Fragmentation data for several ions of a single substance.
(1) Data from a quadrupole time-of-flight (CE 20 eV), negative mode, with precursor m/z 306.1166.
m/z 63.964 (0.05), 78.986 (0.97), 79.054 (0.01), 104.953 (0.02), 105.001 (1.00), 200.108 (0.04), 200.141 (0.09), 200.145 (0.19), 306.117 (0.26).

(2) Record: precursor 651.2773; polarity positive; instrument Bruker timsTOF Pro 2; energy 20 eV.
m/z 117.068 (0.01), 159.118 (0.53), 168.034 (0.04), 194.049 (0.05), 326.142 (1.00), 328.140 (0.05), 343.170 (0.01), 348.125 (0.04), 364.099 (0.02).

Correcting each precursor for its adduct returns 325.1344 from 306.1166 as [M-H-H2O]-; 325.1350 from 651.2773 as [2M+H]+.
{"formula": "C16H23NO4S", "fragments": "from the [2M+H]+ precursor, 326.142 C16H24NO4S+; 194.049 C6H12NO4S+; 168.034 C4H10NO4S+; 159.118 C12H15+", "smiles": "CC(NC(=O)CS(=O)(=O)CCO)c1ccc2c(c1)CCCC2"}
